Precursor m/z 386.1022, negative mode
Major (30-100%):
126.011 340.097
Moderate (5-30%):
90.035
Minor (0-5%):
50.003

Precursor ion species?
[M+HCOO]-
Candidate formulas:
C12H21FNO7P (+0.1 ppm), C17H16ClN5O (-1.0 ppm), C11H21Cl2F4N3 (-2.5 ppm); 37 CHNOPSFCl formulas within 5 ppm
Provide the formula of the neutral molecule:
C17H16ClN5O
Formula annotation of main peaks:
340.097 C17H15ClN5O-, 126.011 C6H5ClN-, 90.035 C6H4N-
Neutral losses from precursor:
CH2O2 (formic acid from the adduct) to 340.097
What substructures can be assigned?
urea; benzene ring; pyridine; pyrazole; aryl chloride
Identify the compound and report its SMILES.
Cn1nc(-c2ccccn2)cc1CNC(=O)Nc1ccccc1Cl
Instrument:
Orbitrap ID-X, MSn scans merged into one pseudo-MS2
Energy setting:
stepped or merged NCE 15/20/40/60
